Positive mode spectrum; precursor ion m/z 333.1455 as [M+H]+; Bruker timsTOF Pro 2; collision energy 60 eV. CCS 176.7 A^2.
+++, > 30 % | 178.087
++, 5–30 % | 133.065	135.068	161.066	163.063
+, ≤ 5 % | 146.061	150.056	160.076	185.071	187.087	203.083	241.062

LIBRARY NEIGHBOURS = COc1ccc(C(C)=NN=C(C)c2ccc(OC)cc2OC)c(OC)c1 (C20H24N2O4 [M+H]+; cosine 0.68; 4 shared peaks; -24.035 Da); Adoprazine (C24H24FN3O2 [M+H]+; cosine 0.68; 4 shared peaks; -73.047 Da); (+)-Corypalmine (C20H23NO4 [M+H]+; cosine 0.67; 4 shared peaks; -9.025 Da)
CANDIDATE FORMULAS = C13H27F2O3PS (-1.3 ppm), C17H26ClFOS (+1.6 ppm), C17H20N2O5 (+3.0 ppm), C15H17FN6O2 (-4.5 ppm), C20H22F2S (-8.4 ppm); 58 CHNOPSFCl formulas within 10 ppm
FORMULA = C17H20N2O5
PRECURSOR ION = C17H21N2O5+
FRAGMENTS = 178.087 C10H12NO2+, 163.063 C9H9NO2+, 146.061 C9H8NO+, 135.068 C8H9NO+, 133.065 C9H9O+
NAME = 1-(2-ethoxy-1,3-oxazole-4-carbonyl)-6,8-dimethoxy-1,2,3,4-tetrahydroquinoline
SMILES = CCOc1nc(C(=O)N2CCCc3cc(OC)cc(OC)c32)co1
